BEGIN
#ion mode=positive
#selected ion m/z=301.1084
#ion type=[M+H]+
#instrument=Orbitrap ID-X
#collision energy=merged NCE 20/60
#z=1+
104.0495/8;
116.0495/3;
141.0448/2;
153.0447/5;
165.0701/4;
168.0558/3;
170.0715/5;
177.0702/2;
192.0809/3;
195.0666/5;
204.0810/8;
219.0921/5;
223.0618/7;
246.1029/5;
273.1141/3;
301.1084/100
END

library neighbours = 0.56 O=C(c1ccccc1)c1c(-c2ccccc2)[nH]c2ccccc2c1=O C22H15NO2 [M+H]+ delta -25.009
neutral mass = 300.1011
formula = C18H12N4O
fragments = 223.0618 C12H7N4O+, 195.0666 C11H7N4+
neutral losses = C6H6 (benzene) to 223.0618
groups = benzene ring, pyrimidine
name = 6,7-diphenylpteridin-4-ol
smiles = O=c1ncnc2[nH]c(-c3ccccc3)c(-c3ccccc3)nc1-2
